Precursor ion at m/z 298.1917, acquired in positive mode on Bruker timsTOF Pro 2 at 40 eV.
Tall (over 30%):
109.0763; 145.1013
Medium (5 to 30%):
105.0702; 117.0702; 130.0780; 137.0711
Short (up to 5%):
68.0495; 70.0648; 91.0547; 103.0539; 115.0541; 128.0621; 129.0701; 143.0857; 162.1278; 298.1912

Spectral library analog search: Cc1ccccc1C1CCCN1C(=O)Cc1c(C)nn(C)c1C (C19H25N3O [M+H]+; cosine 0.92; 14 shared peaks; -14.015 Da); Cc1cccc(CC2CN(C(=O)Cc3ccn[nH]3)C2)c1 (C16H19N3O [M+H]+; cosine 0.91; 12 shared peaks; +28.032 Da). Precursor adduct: [M+H]+. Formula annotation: C18H23N3O. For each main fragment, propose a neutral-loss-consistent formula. 145.1013 C11H13+, 109.0763 C6H9N2+, 105.0702 C8H9+. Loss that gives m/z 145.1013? C7H11N3O. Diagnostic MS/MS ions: 91.0547 = benzyl/tropylium. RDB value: 9. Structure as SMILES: Cc1ccc(C2CCCN2C(=O)Cc2c(C)n[nH]c2C)cc1.
